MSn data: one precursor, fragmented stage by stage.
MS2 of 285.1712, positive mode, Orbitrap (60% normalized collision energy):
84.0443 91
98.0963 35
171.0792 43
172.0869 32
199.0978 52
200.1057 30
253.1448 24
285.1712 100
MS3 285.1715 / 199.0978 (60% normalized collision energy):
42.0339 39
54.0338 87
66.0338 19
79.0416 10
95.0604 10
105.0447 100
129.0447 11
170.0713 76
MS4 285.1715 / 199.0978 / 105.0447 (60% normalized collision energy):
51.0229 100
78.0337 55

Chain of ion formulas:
C16H21N4O+, minus C5H10O gives C11H11N4+, minus C5H6N2 gives C6H5N2+
Adduct	[M+H]+
Formula	C16H20N4O
Smiles	Cc1cc(N2CCC(CO)CC2)nc(-c2cccnc2)n1
